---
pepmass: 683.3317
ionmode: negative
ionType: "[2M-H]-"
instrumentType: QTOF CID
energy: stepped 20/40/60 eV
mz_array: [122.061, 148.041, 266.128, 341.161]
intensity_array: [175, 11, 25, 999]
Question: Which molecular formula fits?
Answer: C18H22N4O3
Question: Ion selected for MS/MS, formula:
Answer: C36H43N8O6-
Question: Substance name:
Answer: N-(2-hydroxy-5-methylphenyl)-1-methyl-2-(1-methyl-1H-pyrazol-4-yl)-6-oxopiperidine-3-carboxamide
Question: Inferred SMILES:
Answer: Cc1ccc(O)c(NC(=O)C2CCC(=O)N(C)C2c2cnn(C)c2)c1
